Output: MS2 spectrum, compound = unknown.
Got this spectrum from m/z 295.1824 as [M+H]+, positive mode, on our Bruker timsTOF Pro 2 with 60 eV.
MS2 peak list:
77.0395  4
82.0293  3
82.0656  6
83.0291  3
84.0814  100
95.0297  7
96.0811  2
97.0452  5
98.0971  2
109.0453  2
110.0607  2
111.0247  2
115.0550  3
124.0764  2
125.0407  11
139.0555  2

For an [M+H]+ ion, the uncharged species has mass 295.1824 - 1.0073 = 294.1751 Da.
10 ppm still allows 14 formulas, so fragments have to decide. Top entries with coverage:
C9H23FN8S +0.3 ppm, 88%
C16H23FN2O2 +2.6 ppm, 100%
C16H26N2OS -5.0 ppm, 89%
Peak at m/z 95.0297: consistent with C6H4F+ from C16H23FN2O2, impossible for C16H26N2OS.
The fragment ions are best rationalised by C16H23FN2O2 (delta +2.6 ppm, RDBE 6).
Assigned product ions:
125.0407 C7H6FO+, loss of C9H18N2O
97.0452 C6H6F+, loss of C10H18N2O2
95.0297 C6H4F+, loss of C10H20N2O2
84.0814 C5H10N+, loss of C11H14FNO2; tetrahydropyridinium (piperidine type)
82.0656 C5H8N+, loss of C11H16FNO2
82.0293 C4H4NO+, loss of C12H20FNO
Structural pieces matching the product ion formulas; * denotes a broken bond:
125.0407 *COc1ccccc1F
97.0452 *c1ccccc1F
95.0297 *c1ccccc1F
82.0656 *C1CCCN(*)C1
Our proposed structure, CNC1CCCN(C(=O)CCCOc2ccccc2F)C1, matches the formula C16H23FN2O2.
Isomers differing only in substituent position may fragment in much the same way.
